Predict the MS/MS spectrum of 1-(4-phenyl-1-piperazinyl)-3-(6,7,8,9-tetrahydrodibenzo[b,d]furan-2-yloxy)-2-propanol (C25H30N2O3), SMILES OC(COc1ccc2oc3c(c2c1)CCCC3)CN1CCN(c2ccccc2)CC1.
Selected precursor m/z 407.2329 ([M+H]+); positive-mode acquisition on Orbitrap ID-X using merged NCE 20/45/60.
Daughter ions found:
mass_to_charge <- c(407.2327, 175.1230, 70.0650, 132.0807, 219.1492, 227.1067, 160.0994, 201.1386)
intensity <- c(1.000, 0.511, 0.450, 0.386, 0.227, 0.225, 0.170, 0.150)
